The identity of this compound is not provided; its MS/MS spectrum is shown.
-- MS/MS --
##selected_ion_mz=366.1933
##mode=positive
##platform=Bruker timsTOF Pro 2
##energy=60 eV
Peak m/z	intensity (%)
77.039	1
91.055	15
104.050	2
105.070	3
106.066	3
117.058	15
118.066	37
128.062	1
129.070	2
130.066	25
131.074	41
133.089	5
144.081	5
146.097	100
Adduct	[M+H]+
Formula	C20H23N5O2
Groups	amide; aniline nitrogen; nitrile; benzene ring; piperazine
Smiles	Cc1nc(C#N)c(N2CCN(C(=O)CN3CCCc4ccccc43)CC2)o1
Name	2-methyl-5-{4-[2-(1,2,3,4-tetrahydroquinolin-1-yl)acetyl]piperazin-1-yl}-1,3-oxazole-4-carbonitrile
